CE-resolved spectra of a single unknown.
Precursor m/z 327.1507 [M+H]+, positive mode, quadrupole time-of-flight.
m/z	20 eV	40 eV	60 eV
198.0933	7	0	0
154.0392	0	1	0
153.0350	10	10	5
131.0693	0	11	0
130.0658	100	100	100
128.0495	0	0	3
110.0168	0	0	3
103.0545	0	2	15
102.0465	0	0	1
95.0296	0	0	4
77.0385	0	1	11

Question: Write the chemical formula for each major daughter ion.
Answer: 77.0385 C6H5+
Question: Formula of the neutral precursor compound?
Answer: C19H19FN2O2
Question: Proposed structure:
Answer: [nH]1ccc2cc(CN(CC)C(=O)c3cc(F)ccc3OC)ccc12
Question: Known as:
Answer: N-ethyl-5-fluoro-N-[(1H-indol-5-yl)methyl]-2-methoxybenzamide
